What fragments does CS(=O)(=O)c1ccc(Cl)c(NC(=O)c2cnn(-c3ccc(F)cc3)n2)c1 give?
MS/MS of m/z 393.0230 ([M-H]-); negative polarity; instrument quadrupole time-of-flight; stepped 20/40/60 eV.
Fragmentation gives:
#m/e	intensity	ion
110.0418	833
135.0365	335
162.0468	74	C8H5FN3-
229.9665	39	C8H5ClNO3S-
305.0398	56
357.0439	25	C16H10FN4O3S-
393.0228	999	C16H11ClFN4O3S-
